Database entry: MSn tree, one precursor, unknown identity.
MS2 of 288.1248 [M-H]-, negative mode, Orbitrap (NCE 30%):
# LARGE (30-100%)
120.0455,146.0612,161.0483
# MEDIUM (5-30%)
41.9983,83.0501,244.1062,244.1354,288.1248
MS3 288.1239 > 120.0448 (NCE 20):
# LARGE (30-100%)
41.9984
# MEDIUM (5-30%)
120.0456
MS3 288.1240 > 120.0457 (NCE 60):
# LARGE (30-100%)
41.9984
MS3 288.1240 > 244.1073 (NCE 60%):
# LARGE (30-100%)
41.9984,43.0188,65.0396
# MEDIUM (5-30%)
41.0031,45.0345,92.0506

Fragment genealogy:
C16H18NO4- -(C9H12O3)-> C7H6NO-
C16H18NO4- -(C9H12O3)-> C7H6NO-
1. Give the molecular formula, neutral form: C16H19NO4
2. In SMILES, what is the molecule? N(C(=O)c1cccc(C(=O)O)c1)C1CC12CC(OCC)C2
